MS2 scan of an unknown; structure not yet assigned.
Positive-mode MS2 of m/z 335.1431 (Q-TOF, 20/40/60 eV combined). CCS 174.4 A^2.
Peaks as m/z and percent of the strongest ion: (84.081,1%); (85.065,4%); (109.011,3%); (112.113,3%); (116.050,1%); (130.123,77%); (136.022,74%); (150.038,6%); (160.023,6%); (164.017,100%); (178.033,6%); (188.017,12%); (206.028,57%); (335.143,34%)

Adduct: [M+H]+
Formula: C17H22N2O3S
Name: N-ethyl-2-(3-oxo-3,4-dihydro-2H-1,4-benzothiazin-2-yl)-N-[(oxolan-2-yl)methyl]acetamide
Smiles: CCN(CC1CCCO1)C(=O)CC1Sc2ccccc2NC1=O
